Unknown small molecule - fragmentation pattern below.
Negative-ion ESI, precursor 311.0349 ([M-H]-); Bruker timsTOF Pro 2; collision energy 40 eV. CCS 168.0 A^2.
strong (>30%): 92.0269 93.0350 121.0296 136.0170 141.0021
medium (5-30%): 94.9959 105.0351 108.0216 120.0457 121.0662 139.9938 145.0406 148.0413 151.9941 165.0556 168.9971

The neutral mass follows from [M-H]- as 311.0349 + 1.0073 = 312.0422 Da.
A 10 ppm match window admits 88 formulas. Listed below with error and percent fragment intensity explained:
C12H12N2O6S +1.8 ppm, 100%
C9H13FN2O7S -1.8 ppm, 98%
C10H14F2N2O3S2 +2.5 ppm, 98%
Coverage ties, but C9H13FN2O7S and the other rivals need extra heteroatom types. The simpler C12H12N2O6S is right (+1.8 ppm; RDBE 8).
Main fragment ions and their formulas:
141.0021 C6H5O2S-, loss of C6H6N2O4
139.9938 C6H4O2S-, loss of C6H7N2O4
121.0296 C7H5O2-, loss of C5H6N2O4S
93.0350 C6H5O-, loss of C6H6N2O5S
92.0269 C6H4O-, loss of C6H7N2O5S
We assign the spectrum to 2-ethoxy-5-[(1,2-oxazol-4-yl)sulfamoyl]benzoic acid, formula C12H12N2O6S, SMILES CCOc1ccc(S(=O)(=O)Nc2cnoc2)cc1C(=O)O.
